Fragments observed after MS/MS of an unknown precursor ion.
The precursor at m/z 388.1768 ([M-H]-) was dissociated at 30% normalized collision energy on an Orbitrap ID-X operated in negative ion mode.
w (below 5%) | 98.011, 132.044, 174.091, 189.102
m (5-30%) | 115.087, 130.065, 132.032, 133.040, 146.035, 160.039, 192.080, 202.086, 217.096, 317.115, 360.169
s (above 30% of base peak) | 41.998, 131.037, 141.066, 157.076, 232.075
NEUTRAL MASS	389.1852
PRECURSOR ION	C22H22N5O2-
FRAGMENTS	174.091 C9H10N4-, 157.076 C10H9N2-, 146.035 C7H4N3O-, 130.065 C9H8N-, 41.998 CNO-
DIAGNOSTIC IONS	41.998 = cyanate
FORMULA	C22H23N5O2
CLASS	Organoheterocyclic compounds / Benzo-1,2,3-triazines
GROUPS	amide; benzene ring; indole
NAME	EiM07-17983
SMILES	CC(C)C(C(=O)NCCc1c[nH]c2ccccc12)n1nnc2ccccc2c1=O
